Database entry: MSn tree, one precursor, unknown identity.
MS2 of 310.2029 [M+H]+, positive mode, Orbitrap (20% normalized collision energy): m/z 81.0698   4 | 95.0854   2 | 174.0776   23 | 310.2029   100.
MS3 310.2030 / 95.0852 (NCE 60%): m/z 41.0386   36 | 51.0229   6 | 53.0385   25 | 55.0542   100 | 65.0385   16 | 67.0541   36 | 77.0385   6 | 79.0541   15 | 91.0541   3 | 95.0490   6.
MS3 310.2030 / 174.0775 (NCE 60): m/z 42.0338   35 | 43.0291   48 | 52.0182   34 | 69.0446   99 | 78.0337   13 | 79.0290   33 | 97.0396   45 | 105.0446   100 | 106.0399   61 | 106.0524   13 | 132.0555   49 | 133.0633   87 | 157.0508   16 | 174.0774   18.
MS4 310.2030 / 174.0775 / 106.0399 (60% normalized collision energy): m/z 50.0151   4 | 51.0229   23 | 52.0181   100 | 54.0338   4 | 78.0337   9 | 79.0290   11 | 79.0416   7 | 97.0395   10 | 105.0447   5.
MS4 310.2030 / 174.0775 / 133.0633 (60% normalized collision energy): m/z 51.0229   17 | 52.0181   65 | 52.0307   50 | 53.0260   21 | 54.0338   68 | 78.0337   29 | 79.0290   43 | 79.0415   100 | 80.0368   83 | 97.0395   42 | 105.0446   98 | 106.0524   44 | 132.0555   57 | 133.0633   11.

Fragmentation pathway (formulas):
C18H24N5+, minus C11H13N5 gives C7H11+
C18H24N5+, minus C10H16 gives C8H8N5+, minus C3H4N2 gives C5H4N3+
C18H24N5+, minus C10H16 gives C8H8N5+, minus CHN2 gives C7H7N3+
Based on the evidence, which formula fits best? C18H23N5. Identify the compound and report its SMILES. c1cnc(-c2ccnc(NC3CCC4CCCCC4C3)n2)cn1.
